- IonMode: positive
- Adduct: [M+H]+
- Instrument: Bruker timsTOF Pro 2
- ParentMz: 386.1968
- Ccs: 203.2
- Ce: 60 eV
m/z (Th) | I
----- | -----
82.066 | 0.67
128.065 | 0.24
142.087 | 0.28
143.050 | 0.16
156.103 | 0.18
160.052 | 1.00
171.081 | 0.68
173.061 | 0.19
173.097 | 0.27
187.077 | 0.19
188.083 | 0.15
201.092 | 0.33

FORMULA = C22H27NO5
SMILES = CCOC(=O)C1CCN(C(=O)COc2ccc3oc4c(c3c2)CCCC4)CC1
